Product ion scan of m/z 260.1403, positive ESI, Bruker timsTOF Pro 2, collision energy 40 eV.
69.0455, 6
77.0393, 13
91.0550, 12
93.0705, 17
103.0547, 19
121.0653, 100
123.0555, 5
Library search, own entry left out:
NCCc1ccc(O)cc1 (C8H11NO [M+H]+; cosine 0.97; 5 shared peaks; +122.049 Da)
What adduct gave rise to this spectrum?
[M+H]+
Candidate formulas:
C9H20F3N3S (+0.1 ppm), C13H22ClNO2 (-3.4 ppm), C14H17N3O2 (+3.7 ppm), C8H19F2N3O4 (-5.2 ppm), C11H21ClF3N (+6.0 ppm); 13 CHNOPSFCl formulas within 10 ppm
Formula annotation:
C14H17N3O2
Give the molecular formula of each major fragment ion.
121.0653 C8H9O+; 103.0547 C8H7+; 93.0705 C7H9+; 91.0550 C7H7+; 77.0393 C6H5+
Can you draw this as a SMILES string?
O=C(CCn1cccn1)NCCc1ccc(O)cc1
Library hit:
N-[2-(4-hydroxyphenyl)ethyl]-3-(1H-pyrazol-1-yl)propanamide
